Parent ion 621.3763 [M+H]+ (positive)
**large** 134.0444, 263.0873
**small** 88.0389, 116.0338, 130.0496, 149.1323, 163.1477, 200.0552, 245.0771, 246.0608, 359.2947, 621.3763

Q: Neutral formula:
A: C33H52N2O9
Q: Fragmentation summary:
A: 263.0873 C9H15N2O7+, 134.0444 C4H8NO4+
Q: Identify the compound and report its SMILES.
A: CC(CCC(=O)O)C1CCC2C3CCC4CC(OC(=O)C(CC(=O)O)NC(=O)CCC(N)C(=O)O)CCC4(C)C3CCC12C
Q: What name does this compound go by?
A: GSTO-IN-2
Q: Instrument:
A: Orbitrap ID-X
Q: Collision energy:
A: NCE 20%
